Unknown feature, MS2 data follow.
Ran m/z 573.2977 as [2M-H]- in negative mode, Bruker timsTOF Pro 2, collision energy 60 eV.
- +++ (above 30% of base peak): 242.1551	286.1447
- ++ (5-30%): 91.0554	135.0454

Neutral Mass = 287.1521
Precursor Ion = C34H41N2O6-
Fragments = 286.1447 C17H20NO3-, 242.1551 C16H20NO-, 135.0454 C8H7O2-, 91.0554 C7H7-
Formula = C17H21NO3
Groups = carboxylic acid; amide; benzene ring
Smiles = O=C(Cc1cccc(C(=O)O)c1)NCC12CCC(CC1)C2
